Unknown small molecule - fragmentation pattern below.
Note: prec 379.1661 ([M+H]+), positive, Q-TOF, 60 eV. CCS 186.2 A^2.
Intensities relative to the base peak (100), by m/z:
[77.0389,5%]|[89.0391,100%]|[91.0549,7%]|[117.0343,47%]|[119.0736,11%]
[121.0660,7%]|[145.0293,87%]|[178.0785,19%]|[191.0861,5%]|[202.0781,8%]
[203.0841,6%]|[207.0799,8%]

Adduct [M+H]+ -> M = 379.1661 - 1.0073 = 378.1588 Da
10 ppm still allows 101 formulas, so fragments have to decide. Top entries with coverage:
C15H22N8O2S +0.5 ppm, 100%
C19H23FN2O5 -0.7 ppm, 96%
C22H22N2O4 +2.3 ppm, 100%
Result: C22H22N2O4 (+2.3 ppm, RDBE 13). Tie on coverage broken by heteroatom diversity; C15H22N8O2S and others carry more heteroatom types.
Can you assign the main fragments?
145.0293 C9H5O2+, loss of C13H18N2O2
119.0736 C8H9N+, loss of C14H14NO4
117.0343 C8H5O+, loss of C14H18N2O3
91.0549 C7H7+, loss of C15H16N2O4; benzyl/tropylium
89.0391 C7H5+, loss of C15H18N2O4
77.0389 C6H5+, loss of C16H18N2O4; phenyl
Spectrum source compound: O=C(NCc1cccc(CN2CCOCC2)c1)c1cc2ccccc2c(=O)o1, C22H22N2O4.
